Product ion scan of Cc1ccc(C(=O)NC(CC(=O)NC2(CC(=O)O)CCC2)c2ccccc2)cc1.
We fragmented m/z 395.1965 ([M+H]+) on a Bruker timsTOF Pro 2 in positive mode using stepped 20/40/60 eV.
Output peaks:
71.0492 15
77.0385 2
91.0544 22
93.0699 3
95.0493 3
103.0545 15
105.0700 10
106.0668 5
113.0601 20
119.0495 100
130.0863 3
131.0496 44
136.0763 8
156.0663 7
224.1077 31
242.1182 6
260.1284 4
265.1338 5
266.1182 55
395.1956 8
CCS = 204.2
